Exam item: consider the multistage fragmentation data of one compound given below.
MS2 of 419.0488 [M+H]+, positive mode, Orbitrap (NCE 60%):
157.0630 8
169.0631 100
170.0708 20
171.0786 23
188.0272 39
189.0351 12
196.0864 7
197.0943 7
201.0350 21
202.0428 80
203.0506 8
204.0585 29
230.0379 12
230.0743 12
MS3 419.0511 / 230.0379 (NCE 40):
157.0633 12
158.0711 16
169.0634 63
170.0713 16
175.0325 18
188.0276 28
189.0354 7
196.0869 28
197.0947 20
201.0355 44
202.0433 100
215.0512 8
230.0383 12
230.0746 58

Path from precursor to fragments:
C19H17Cl2N4OS+, minus C8H9Cl2N gives C11H8N3OS+
Formula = C19H16Cl2N4OS
Smiles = N#Cc1cc2c(nc1SCC(=O)Nc1cc(Cl)ccc1Cl)C1CCN2CC1
